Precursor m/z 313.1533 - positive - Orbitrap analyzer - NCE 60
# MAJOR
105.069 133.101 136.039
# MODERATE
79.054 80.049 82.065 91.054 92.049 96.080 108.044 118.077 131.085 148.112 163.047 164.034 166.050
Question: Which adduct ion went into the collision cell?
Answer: [M+H]+
Question: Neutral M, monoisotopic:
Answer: 312.1474
Question: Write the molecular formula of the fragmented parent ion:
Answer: C18H21N2O3+
Question: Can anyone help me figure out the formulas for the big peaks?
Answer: 166.050 C8H8NO3+, 164.034 C8H6NO3+, 136.039 C7H6NO2+, 133.101 C10H13+, 108.044 C6H6NO+, 105.069 C8H9+, 91.054 C7H7+, 80.049 C5H6N+
Question: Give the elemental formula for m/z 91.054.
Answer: C7H7+
Question: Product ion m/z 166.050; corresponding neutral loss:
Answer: C10H13N
Question: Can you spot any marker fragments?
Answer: 91.054 = benzyl/tropylium
Question: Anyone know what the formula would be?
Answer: C18H20N2O3
Question: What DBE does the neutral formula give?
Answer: 10
Question: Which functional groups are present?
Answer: carboxylic acid, amide, benzene ring, pyridine
Question: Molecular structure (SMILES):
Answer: Cc1ncc(C(=O)O)cc1C(=O)NCc1ccc(C(C)C)cc1
Question: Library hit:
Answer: 6-methyl-5-({[4-(propan-2-yl)phenyl]methyl}carbamoyl)pyridine-3-carboxylic acid
